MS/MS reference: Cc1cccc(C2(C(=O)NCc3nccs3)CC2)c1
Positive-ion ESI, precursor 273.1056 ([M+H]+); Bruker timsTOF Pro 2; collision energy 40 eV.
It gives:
91.054 = 51
115.055 = 12
116.062 = 27
129.070 = 16
131.086 = 100
Collision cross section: 166.1
